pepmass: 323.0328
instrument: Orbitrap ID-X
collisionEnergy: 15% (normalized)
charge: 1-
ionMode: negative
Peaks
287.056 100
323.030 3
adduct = [M+Cl]-
candidate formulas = C15H12O6 (0.0 ppm), C9H5FN10O (+0.7 ppm), C8H18ClN2O5P (-2.7 ppm); 29 CHNOPSFCl formulas within 5 ppm
formula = C15H12O6
fragments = 287.056 C15H11O6-
class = Flavonoids
np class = Shikimates and Phenylpropanoids > Flavonoids > Flavanones
smiles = O=C1CC(c2ccc(O)c(O)c2)Oc2c1ccc(O)c2O
name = Isookanin
main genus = Acacia
